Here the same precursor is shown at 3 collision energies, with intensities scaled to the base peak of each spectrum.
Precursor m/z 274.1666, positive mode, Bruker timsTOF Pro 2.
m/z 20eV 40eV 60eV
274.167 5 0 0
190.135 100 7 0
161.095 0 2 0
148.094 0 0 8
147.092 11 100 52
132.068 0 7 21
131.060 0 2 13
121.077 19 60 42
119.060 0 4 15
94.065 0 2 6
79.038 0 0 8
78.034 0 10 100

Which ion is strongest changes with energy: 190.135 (C11H16N3+) at the low end, 78.034 (C5H4N+) at the high end.
Question: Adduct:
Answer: [M+H]+
Question: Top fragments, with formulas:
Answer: 190.135 C11H16N3+, 147.092 C9H11N2+, 132.068 C8H8N2+, 131.060 C8H7N2+, 121.077 C7H9N2+, 119.060 C7H7N2+, 78.034 C5H4N+
Question: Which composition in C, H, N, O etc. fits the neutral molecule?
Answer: C14H19N5O
Question: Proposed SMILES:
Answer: Cc1noc(C(C)N2CCN(c3ccccn3)CC2)n1
